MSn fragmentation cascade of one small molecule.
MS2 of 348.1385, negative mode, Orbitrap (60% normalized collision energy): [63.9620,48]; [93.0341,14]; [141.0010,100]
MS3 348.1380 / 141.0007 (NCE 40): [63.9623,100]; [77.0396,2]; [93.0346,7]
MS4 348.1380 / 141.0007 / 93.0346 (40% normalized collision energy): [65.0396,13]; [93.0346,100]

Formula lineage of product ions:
C17H22N3O3S-, minus C11H17N3O gives C6H5O2S-, minus OS gives C6H5O-
Q: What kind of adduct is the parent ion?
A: [M-H]-
Q: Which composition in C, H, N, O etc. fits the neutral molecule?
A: C17H23N3O3S
Q: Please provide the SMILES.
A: c1c(C)nn(C(C)C)c1NC(=O)CCCS(=O)(=O)c1ccccc1
